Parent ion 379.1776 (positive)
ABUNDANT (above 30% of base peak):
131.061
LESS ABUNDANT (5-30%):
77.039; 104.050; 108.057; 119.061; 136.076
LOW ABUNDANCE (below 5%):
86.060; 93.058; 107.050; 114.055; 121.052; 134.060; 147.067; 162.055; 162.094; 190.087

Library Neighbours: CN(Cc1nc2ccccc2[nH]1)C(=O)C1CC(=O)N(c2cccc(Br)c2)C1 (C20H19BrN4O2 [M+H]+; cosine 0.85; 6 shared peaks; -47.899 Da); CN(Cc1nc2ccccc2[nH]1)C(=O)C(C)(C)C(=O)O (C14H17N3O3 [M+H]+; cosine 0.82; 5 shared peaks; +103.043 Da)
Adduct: [M+H]+
Candidate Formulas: C21H22N4O3 (+3.0 ppm), C19H19FN8 (-3.6 ppm), C13H26N6O5S (+4.7 ppm), C12H28ClFN4O6 (+5.8 ppm), C19H21F3N4O (+9.5 ppm); 83 CHNOPSFCl formulas within 10 ppm
Formula: C21H22N4O3
Fragments: 136.076 C8H10NO+; 131.061 C8H7N2+; 104.050 C7H6N+
Diagnostic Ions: 77.039 = phenyl
Smiles: c12ccccc1[nH]c(CN(C)C(=O)C1CC(=O)N(c3cccc(OC)c3)C1)n2
Instrument: Bruker timsTOF Pro 2
Collision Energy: 60 eV
Ccs: 181.7
